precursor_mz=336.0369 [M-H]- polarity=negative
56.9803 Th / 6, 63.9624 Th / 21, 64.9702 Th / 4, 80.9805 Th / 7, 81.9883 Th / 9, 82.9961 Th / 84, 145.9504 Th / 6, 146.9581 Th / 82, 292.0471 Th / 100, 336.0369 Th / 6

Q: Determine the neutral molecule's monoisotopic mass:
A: 337.0442
Q: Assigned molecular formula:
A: C15H15NO4S2
Q: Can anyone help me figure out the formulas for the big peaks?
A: 292.0471 C14H14NO2S2-, 146.9581 C4H3O2S2-, 145.9504 C4H2O2S2-, 82.9961 C4H3S-, 81.9883 C4H2S-, 80.9805 C4HS-, 64.9702 HO2S-, 63.9624 O2S-
Q: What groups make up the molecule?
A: carboxylic acid; sulfonamide; benzene ring; thiophene
Q: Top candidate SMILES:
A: O=C(O)c1cc(S(=O)(=O)N(Cc2ccccc2)C2CC2)cs1
Q: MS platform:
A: Orbitrap ID-X, MSn scans merged into one pseudo-MS2
Q: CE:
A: merged NCE 15/20/40/60
